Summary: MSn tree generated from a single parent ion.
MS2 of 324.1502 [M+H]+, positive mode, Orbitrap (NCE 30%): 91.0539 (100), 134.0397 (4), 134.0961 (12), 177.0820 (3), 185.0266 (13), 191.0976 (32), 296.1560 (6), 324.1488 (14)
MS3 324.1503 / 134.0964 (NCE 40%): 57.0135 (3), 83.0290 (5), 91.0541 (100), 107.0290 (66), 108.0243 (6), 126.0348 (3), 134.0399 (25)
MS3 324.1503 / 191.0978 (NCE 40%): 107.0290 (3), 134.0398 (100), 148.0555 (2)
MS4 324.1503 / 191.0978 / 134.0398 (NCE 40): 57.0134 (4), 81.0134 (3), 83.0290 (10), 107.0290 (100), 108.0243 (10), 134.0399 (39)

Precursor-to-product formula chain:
C19H19FN3O+, minus C10H7FN2O gives C9H12N+
C19H19FN3O+, minus C8H7NO gives C11H12FN2+, minus C3H7N gives C8H5FN+
Q: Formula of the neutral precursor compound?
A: C19H18FN3O
Q: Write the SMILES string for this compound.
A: N1(Cc2ccccc2)CCN(Cc2ccc(C#N)cc2F)CC1=O
